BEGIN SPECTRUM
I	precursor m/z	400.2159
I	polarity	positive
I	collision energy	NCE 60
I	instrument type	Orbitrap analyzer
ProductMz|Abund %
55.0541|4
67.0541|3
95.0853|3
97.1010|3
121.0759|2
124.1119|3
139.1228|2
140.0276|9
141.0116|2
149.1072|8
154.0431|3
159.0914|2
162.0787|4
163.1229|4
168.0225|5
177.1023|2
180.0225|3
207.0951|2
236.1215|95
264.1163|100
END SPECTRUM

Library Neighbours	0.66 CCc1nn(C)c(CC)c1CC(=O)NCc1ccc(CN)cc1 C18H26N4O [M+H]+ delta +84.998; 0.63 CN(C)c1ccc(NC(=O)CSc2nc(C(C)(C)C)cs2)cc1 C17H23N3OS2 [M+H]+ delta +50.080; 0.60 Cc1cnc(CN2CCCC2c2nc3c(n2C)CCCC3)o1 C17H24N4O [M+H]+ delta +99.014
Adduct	[M+H]+
Candidate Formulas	C21H29N5OS (-1.6 ppm), C14H34N5O4PS (+4.3 ppm), C16H33NO10 (-4.6 ppm); 29 CHNOPSFCl formulas within 5 ppm
Formula	C21H29N5OS
Precursor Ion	C21H30N5OS+
Smiles	CCC1CCCCN1c1cc(SCC(=O)Nc2ccc(N(C)C)cc2)ncn1
Name	N-[4-(DIMETHYLAMINO)PHENYL]-2-{[6-(2-ETHYLPIPERIDIN-1-YL)PYRIMIDIN-4-YL]SULFANYL}ACETAMIDE
